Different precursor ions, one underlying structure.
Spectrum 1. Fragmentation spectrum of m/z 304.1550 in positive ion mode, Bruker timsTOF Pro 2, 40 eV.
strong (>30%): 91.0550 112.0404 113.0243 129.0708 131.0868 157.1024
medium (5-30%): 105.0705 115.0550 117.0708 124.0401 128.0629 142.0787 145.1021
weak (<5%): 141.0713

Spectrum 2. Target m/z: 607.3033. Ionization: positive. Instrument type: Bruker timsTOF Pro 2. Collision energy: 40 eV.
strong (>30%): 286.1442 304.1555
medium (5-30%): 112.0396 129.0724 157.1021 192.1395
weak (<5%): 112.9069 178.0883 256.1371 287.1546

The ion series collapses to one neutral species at 303.1477 from 304.1550 as [M+H]+; 303.1480 from 607.3033 as [2M+H]+.
Neutral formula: C17H21NO4. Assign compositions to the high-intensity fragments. from the [2M+H]+ precursor, 304.1555 C17H22NO4+; 286.1442 C17H20NO3+; 157.1021 C12H13+; 129.0724 C10H9+; 112.0396 C5H6NO2+. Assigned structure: O=C(O)C1CC1C(=O)NCC1(c2ccccc2)CCOCC1.
